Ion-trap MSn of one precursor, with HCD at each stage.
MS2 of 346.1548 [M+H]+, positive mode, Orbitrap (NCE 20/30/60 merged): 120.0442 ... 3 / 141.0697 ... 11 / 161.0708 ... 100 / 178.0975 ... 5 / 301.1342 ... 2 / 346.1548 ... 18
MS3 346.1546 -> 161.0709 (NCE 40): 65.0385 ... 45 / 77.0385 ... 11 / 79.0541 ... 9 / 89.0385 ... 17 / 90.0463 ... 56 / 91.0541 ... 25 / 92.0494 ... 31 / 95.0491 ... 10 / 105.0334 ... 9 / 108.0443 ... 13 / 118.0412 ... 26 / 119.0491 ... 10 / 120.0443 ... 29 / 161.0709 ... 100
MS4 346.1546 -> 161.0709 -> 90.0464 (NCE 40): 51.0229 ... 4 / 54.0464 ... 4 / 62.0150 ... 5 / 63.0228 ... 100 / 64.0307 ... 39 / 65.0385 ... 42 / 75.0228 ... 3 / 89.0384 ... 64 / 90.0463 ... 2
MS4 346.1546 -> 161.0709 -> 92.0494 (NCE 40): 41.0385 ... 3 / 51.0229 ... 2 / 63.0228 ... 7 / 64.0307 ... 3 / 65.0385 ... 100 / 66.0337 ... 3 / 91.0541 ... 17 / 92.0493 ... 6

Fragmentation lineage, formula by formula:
C21H20N3O2+ -(C12H11NO)-> C9H9N2O+
- Elemental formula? C21H19N3O2
- Tentative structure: Cn1nc(CNC(=O)Cc2cccc3ccccc23)cc1-c1ccco1
